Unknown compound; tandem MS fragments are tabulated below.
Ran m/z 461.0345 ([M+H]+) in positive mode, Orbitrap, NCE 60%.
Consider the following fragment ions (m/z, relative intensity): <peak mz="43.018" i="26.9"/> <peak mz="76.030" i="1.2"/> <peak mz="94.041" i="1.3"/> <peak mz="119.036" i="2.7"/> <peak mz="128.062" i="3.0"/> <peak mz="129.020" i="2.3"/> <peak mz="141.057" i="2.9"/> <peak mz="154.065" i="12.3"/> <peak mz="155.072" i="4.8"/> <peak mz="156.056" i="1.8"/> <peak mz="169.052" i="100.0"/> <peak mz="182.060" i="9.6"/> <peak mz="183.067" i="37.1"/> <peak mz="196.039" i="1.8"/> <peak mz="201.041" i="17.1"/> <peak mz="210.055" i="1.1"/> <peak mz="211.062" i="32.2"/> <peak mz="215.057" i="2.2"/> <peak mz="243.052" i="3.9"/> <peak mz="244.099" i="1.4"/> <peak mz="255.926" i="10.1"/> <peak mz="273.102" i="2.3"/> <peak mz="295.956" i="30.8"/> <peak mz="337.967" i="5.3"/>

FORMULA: C20H17IN2O3
SMILES: COc1ccc(N2C(=O)c3cc(I)ccc3NC2c2ccc(C)o2)cc1
